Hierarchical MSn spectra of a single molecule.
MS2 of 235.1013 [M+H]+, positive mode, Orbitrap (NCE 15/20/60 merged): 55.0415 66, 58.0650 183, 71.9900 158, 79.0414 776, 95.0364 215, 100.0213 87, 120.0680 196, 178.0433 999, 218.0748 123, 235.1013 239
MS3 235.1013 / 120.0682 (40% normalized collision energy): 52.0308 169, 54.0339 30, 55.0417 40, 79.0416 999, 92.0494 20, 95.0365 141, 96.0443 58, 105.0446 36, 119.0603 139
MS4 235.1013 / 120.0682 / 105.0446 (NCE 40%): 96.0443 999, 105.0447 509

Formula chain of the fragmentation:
C11H15N4S+, minus C4H7N2S gives C7H8N2+, minus CH3 gives C6H5N2+
formula: C11H14N4S
smiles: CC(=NNC(=S)N1CCC1)c1ccccn1
